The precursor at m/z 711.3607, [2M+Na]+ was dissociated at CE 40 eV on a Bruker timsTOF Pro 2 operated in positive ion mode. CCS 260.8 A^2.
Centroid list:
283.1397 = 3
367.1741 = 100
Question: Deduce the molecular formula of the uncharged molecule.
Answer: C18H24N4O3
Question: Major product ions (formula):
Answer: 367.1741 C18H24N4NaO3+
